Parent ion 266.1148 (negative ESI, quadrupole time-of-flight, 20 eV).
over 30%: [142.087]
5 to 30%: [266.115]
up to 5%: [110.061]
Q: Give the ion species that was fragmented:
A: [M-H]-
Q: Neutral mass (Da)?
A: 267.1219
Q: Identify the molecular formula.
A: C12H17N3O4
Q: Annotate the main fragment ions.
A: 142.087 C7H12NO2-
Q: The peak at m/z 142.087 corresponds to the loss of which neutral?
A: C5H4N2O2
Q: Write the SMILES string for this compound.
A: COC(C(=O)Nc1ccn(CC(=O)O)n1)C1CCC1
